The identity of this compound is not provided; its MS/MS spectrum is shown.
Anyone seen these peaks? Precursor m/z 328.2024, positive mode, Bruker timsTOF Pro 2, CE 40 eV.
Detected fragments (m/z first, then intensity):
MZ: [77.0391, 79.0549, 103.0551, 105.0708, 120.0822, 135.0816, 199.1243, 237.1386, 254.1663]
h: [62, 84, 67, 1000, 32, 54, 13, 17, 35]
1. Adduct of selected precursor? [M+H]+
2. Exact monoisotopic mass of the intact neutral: 327.1947
3. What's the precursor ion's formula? C19H26N3O2+
4. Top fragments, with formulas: 135.0816 C9H11O+; 105.0708 C8H9+; 103.0551 C8H7+; 79.0549 C6H7+; 77.0391 C6H5+
5. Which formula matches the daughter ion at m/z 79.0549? C6H7+
6. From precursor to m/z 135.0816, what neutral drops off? C10H15N3O
7. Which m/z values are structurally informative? 77.0391 = phenyl
8. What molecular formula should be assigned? C19H25N3O2
9. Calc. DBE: 9
10. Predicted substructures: lactam, methoxy, benzene ring, pyrazole
11. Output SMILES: COCc1cccc(Cn2nc(C)c(C3CCCC(=O)N3)c2C)c1
12. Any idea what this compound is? 6-(1-{[3-(methoxymethyl)phenyl]methyl}-3,5-dimethyl-1H-pyrazol-4-yl)piperidin-2-one
